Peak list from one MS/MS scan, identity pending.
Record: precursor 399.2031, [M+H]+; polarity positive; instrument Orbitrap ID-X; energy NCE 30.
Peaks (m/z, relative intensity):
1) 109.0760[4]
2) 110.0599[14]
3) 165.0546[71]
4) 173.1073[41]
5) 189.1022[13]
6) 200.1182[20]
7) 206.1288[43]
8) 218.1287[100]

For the [M+H]+ case the neutral comes to 399.2031 - 1.0073 = 398.1958 Da.
At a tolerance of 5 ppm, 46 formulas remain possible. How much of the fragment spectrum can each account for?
C14H26N10O2S -0.7 ppm, 100%
C21H26N4O4 +1.1 ppm, 100%
C18H27FN4O5 -1.8 ppm, 100%
C16H27ClN8O2 +3.2 ppm, 100%
C15H27N8O3P +3.6 ppm, 100%
Result: C21H26N4O4 (+1.1 ppm, RDBE 11). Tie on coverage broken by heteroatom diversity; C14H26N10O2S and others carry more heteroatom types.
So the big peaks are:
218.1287 C12H16N3O+, loss of C9H11NO3
206.1288 C11H16N3O+, loss of C10H11NO3
200.1182 C12H14N3+, loss of C9H13NO4
189.1022 C11H13N2O+, loss of C10H14N2O3
173.1073 C11H13N2+, loss of C10H14N2O4
165.0546 C9H9O3+, loss of C12H18N4O
110.0599 C6H8NO+, loss of C15H19N3O3
Matched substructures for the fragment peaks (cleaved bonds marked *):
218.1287 *Cc1cccnc1N1CCC(C(N)=O)CC1
206.1288 *c1cccnc1N1CCC(C(N)=O)CC1
189.1022 *C(=O)C1CCN(c2ncccc2*)CC1
173.1073 *Cc1cccnc1N1CCC(*)CC1
Answer: C21H26N4O4, COc1cccc(OC)c1C(=O)NCc1cccnc1N1CCC(C(N)=O)CC1
